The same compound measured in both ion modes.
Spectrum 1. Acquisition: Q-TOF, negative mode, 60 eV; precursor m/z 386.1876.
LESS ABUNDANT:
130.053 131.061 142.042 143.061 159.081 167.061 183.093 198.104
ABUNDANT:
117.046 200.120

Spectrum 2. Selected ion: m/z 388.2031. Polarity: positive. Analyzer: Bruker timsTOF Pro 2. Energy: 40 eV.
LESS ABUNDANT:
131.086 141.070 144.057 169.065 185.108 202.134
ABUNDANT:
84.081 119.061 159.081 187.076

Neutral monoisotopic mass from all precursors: 387.1949 from 386.1876 as [M-H]-; 387.1958 from 388.2031 as [M+H]+.
{"formula": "C24H25N3O2", "fragments": "from the [M+H]+ precursor, 187.076 C12H11O2+; 169.065 C12H9O+; 159.081 C11H11O+; 119.061 C7H7N2+; 84.081 C5H10N+", "smiles": "O=C(C1CC12CCOc1ccccc12)N1CCCCC1c1nc2ccccc2[nH]1"}
